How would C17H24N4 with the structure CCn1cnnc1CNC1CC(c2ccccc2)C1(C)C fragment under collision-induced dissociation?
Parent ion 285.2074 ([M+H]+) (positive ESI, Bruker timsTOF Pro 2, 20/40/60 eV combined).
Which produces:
Intense: 98.0719 [C4H8N3+],117.0706 [C9H9+],159.1176 [C12H15+]. Moderate: 70.0409 [C2H4N3+],91.0549 [C7H7+],115.0550 [C9H7+],127.0986 [C5H11N4+],129.0708 [C10H9+],131.0861 [C10H11+],188.1443 [C13H18N+],285.2084 [C17H25N4+]. Faint: 105.0705 [C8H9+],110.0718 [C5H8N3+],144.0936 [C11H12+],157.1016 [C12H13+].
CCS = 175.3
